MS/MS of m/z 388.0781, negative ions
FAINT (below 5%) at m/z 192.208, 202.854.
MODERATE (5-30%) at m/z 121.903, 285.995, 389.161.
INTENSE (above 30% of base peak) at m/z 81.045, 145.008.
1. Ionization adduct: [M+HCOO]-
2. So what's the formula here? C14H15F2N3O3S
3. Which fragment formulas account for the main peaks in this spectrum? 145.008 C4H5N2O2S-, 81.045 C4H5N2-
4. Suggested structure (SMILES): n1(C)nccc1S(=O)(=O)N1CC(O)CC1c1cc(F)ccc1F
5. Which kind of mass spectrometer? Bruker timsTOF Pro 2
6. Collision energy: stepped 20/40/60 eV
7. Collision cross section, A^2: 174.5
